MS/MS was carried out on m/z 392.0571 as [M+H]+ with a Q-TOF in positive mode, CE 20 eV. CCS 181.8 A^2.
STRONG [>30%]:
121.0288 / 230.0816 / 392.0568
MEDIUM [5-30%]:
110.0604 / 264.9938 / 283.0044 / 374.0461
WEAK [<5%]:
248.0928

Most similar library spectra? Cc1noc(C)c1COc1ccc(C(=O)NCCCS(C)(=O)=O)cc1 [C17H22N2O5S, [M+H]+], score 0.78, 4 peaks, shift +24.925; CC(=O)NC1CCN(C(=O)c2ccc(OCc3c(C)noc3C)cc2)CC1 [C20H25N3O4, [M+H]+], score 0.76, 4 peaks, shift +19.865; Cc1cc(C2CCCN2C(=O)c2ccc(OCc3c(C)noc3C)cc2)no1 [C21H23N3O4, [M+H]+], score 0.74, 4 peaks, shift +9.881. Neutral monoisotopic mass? 391.0490. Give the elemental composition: C18H15Cl2N3O3. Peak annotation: 230.0816 C13H12NO3+; 121.0288 C7H5O2+; 110.0604 C6H8NO+. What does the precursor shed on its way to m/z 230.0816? C5H4Cl2N2. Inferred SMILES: c1nc(NC(=O)c2cccc(OCc3c(C)noc3C)c2)cc(Cl)c1Cl. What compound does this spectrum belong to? N-(4,5-dichloropyridin-2-yl)-3-[(3,5-dimethyl-1,2-oxazol-4-yl)methoxy]benzamide.
